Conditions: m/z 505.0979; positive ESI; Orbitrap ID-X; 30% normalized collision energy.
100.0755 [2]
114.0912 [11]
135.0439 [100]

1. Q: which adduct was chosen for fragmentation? [M+H]+
2. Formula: C23H25IN2O3
3. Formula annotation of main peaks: 135.0439 C8H7O2+, 114.0912 C6H12NO+
4. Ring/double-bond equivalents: 12
5. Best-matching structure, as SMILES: O(C)c1ccc(C(=O)c2c(C)n(CCN3CCOCC3)c3cc(I)ccc23)cc1
